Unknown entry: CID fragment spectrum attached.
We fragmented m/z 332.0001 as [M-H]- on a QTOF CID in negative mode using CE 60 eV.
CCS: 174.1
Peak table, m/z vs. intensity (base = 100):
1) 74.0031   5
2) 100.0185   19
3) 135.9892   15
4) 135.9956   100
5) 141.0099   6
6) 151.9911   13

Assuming [M-H]-, subtracting the adduct gives 332.0001 + 1.0073 = 333.0074 Da for the neutral.
formula_candidates=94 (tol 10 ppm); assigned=C15H9Cl2N3O2; error=+0.6 ppm; rdbe=12
Major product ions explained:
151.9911 C7H3ClNO-, loss of C8H5ClN2O
141.0099 C8HN2O-, loss of C7H7Cl2NO
135.9956 C7H3ClN-, loss of C8H5ClN2O2
100.0185 C7H2N-, loss of C8H6Cl2N2O2
With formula C15H9Cl2N3O2, the structure that explains the spectrum is c1cc(NC(=O)c2ccc(Cl)c(C#N)c2)cc(Cl)c1C(N)=O.
